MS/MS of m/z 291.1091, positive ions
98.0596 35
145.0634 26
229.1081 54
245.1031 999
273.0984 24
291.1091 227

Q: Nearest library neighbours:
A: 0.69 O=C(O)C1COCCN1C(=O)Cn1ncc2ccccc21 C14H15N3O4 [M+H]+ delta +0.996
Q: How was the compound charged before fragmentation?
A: [M+H]+
Q: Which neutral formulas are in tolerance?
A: C13H14N4O4 (+1.1 ppm), C11H16F2N4OS (+1.8 ppm), C8H17F3N4O2S (-2.1 ppm), C10H15FN4O5 (-2.8 ppm), C10H18ClF3N2O2 (+3.2 ppm); 19 CHNOPSFCl formulas within 5 ppm
Q: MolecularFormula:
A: C13H14N4O4
Q: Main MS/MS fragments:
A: 245.1031 C12H13N4O2+, 229.1081 C12H13N4O+
Q: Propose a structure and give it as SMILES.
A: CC(O)(CNC(=O)c1ccc(-n2ccnc2)nc1)C(=O)O
Q: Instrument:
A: Orbitrap ID-X
Q: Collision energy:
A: 30% (normalized)
